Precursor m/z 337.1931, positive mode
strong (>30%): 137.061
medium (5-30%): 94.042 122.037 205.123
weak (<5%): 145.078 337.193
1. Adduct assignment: [M+H]+
2. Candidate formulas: C19H29O3P (+1.2 ppm), C18H25FN2O3 (+2.7 ppm), C15H30Cl2N4 (+3.2 ppm); 33 CHNOPSFCl formulas within 10 ppm
3. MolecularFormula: C18H25FN2O3
4. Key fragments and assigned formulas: 122.037 C7H6O2+, 94.042 C6H6O+
5. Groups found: amide; methoxy; secondary amine; benzene ring; pyrrolidine
6. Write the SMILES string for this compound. COc1cc(CNC(=O)C2(F)CCNC2)ccc1OC1CCCC1
7. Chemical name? N-{[4-(cyclopentyloxy)-3-methoxyphenyl]methyl}-3-fluoropyrrolidine-3-carboxamide
8. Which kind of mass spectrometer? Bruker timsTOF Pro 2
9. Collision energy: stepped 20/40/60 eV
10. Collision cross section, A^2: 196.2
